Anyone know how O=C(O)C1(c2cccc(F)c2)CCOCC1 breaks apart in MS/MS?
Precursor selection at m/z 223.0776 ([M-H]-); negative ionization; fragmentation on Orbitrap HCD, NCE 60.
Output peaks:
intense, above 30% of base peak: m/z 101.0391,121.0453,159.0608
moderate, 5-30%: m/z 41.0028,95.0297,137.0402,145.0452,147.0609,148.0325,165.0713,175.0558,177.0713
